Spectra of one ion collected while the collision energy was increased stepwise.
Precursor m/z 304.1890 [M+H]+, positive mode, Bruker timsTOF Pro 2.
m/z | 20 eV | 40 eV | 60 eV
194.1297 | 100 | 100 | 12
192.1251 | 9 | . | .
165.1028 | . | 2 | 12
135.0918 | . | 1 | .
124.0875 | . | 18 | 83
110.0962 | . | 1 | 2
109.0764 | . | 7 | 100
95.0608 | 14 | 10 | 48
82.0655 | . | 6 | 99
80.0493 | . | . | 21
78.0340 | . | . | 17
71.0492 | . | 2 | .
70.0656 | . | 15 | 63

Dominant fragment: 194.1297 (C10H16N3O+) at low energy, 109.0764 (C6H9N2+) at high energy.
State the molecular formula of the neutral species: C14H21N7O. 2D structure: CC(C)c1nc(C2CCCN2Cc2nnnn2C2CC2)no1.
